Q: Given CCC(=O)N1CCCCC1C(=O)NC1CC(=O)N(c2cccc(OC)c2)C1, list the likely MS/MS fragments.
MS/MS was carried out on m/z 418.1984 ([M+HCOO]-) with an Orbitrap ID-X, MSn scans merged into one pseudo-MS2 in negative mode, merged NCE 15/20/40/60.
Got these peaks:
# | peak_mz | RA | annotation
----- | ----- | ----- | -----
1 | 372.1925 | 1.000 | C20H26N3O4-
2 | 316.1663 | 0.113 | C17H22N3O3-
3 | 188.0715 | 0.355 | C11H10NO2-
4 | 183.1136 | 0.021 | C9H15N2O2-
5 | 173.0480 | 0.070 | C10H7NO2-
6 | 166.0871 | 0.036 | C9H12NO2-
7 | 165.1032 | 0.070 | C9H13N2O-
8 | 127.0875 | 0.740 | C6H11N2O-
9 | 44.9977 | 0.119 | 
10 | 41.9983 | 0.089 | CNO-
